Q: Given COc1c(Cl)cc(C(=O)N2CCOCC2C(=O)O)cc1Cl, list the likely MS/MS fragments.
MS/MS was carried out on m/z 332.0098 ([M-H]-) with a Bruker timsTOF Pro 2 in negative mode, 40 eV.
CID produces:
Intense, above 30% of base peak:
144.9616 [C6H3Cl2-] / 174.9719 [C7H5Cl2O-] / 218.9630
Moderate, 5-30%:
124.9809 [C6H2ClO-] / 207.0103
Faint, below 5%:
89.0030 / 227.9642 [C9H4Cl2NO2-]
Ion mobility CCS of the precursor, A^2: 174.0
